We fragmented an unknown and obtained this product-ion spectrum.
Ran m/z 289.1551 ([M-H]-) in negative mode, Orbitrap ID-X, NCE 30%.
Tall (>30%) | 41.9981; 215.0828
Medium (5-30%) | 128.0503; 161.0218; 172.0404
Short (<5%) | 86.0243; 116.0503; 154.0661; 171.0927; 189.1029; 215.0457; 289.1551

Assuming [M-H]-, what neutral mass results? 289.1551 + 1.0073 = 290.1624 Da.
Entry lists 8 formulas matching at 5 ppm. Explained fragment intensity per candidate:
C11H23ClN6O +0.7 ppm, 85%
C10H23N6O2P +1.3 ppm, 86%
C16H22N2O3 -2.3 ppm, 96%
C9H19FN8O2 +3.0 ppm, 92%
C9H22N8OS -4.7 ppm, 86%
Top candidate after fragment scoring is C16H22N2O3 at -2.3 ppm with RDBE 7.
Candidate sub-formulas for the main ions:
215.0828 C12H11N2O2-, loss of C4H10O
171.0927 C11H11N2-, loss of C5H10O3
128.0503 C9H6N-, loss of C7H15NO3
116.0503 C8H6N-, loss of C8H15NO3
41.9981 CNO-, loss of C15H21NO2; cyanate
Observed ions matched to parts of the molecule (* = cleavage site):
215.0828 *C(=O)NC(CO)Cc1c[nH]c2ccccc12
171.0927 *CC(Cc1c[nH]c2ccccc12)N*
128.0503 *Cc1c[nH]c2ccccc12
116.0503 *c1c[nH]c2ccccc12
Identification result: Boc-d-tryptophanol (C16H22N2O3) with SMILES CC(C)(C)OC(=O)NC(CO)Cc1c[nH]c2ccccc12.
